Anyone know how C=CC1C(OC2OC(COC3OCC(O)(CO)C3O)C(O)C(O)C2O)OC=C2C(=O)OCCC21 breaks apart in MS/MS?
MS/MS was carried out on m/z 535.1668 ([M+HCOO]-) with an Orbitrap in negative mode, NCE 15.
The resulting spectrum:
(489.160, 100)
(149.045, 26)
(125.024, 14)
(195.066, 13)
(311.096, 13)
